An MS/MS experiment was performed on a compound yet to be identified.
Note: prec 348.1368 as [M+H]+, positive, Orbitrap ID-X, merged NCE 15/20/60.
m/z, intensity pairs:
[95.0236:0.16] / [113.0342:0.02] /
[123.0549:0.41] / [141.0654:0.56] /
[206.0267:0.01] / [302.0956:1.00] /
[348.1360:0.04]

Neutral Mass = 347.1304
Precursor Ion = C17H22N3O3S+
Formula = C17H21N3O3S
Rdbe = 9
Name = ethyl 2-{[(1-ethyl-1H-pyrazol-3-yl)carbonyl]amino}-4,5,6,7-tetrahydro-1-benzothiophene-3-carboxylate
Smiles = CCOC(=O)c1c(NC(=O)c2ccn(CC)n2)sc2c1CCCC2
